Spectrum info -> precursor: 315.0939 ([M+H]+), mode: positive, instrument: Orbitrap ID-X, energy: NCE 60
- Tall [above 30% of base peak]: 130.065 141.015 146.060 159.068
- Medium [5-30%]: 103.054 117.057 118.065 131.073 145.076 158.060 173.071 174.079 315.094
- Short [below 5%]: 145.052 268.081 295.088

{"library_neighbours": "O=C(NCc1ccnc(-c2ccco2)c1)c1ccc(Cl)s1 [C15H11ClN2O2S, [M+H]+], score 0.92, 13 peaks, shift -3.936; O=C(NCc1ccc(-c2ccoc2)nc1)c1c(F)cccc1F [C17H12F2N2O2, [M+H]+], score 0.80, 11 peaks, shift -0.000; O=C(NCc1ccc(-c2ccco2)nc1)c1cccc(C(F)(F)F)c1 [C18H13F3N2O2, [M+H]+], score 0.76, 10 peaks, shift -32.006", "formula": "C17H12F2N2O2", "smiles": "O=C(NCc1ccnc(-c2ccco2)c1)c1c(F)cccc1F", "name": "2,6-difluoro-N-{[2-(furan-2-yl)pyridin-4-yl]methyl}benzamide"}
